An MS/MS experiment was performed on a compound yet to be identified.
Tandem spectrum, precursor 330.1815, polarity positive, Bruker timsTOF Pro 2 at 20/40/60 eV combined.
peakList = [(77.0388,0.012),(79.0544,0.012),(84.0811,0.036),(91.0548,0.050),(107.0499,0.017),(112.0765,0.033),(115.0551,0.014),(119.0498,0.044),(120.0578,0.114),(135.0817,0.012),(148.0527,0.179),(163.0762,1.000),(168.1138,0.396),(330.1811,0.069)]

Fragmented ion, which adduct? [M+H]+
Monoisotopic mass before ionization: 329.1739
Ion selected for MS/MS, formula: C18H24N3O3+
Give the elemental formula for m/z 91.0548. C7H7+
Are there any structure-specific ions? 91.0548 = benzyl/tropylium, 84.0811 = tetrahydropyridinium (piperidine type)
Molecular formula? C18H23N3O3
Ring/double-bond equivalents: 9
Canonical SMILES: Cc1noc(C2CCN(C(=O)c3ccc(C(C)C)cc3O)CC2)n1
Compound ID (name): 2-[4-(3-methyl-1,2,4-oxadiazol-5-yl)piperidine-1-carbonyl]-5-(propan-2-yl)phenol
